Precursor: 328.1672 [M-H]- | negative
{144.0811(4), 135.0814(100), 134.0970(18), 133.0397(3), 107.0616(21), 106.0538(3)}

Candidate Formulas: C11H29ClN5O2P (-0.8 ppm), C9H25FN7O3P (+1.3 ppm), C18H23N3O3 (+1.6 ppm), C11H28N3O6P (+8.8 ppm); 35 CHNOPSFCl formulas within 10 ppm
Formula: C18H23N3O3
Precursor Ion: C18H22N3O3-
Smiles: c1(C2(NC(=O)COc3c(C)cc(C)cc3C)CCOC2)ncc[nH]1
Name: N-[3-(1H-imidazol-2-yl)oxolan-3-yl]-2-(2,4,6-trimethylphenoxy)acetamide
Instrument: Bruker timsTOF Pro 2
Collision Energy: 60 eV
Ccs: 181.6
